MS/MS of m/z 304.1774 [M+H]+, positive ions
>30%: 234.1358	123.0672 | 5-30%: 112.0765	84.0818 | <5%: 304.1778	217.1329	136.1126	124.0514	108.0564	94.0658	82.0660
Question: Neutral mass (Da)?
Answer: 303.1695
Question: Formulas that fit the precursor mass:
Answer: C7H23ClFN9O (+1.0 ppm), C15H21N5O2 (+2.0 ppm), C13H26N3O3P (-3.5 ppm), C10H22ClN9 (+4.8 ppm), C10H21F4N5O (+6.3 ppm); 14 CHNOPSFCl formulas within 10 ppm
Question: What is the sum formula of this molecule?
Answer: C15H21N5O2
Question: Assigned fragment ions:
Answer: 234.1358 C11H16N5O+, 123.0672 C5H7N4+, 112.0765 C6H10NO+, 94.0658 C6H8N+, 84.0818 C5H10N+
Question: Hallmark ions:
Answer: 84.0818 = tetrahydropyridinium (piperidine type)
Question: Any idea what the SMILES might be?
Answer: CC(C)C(=O)N1CCC(c2nc(-c3nccn3C)no2)CC1
Question: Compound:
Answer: 2-methyl-1-{4-[3-(1-methyl-1H-imidazol-2-yl)-1,2,4-oxadiazol-5-yl]piperidin-1-yl}propan-1-one
Question: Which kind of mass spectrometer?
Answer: Bruker timsTOF Pro 2
Question: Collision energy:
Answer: 40 eV
Question: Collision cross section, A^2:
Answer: 164.6
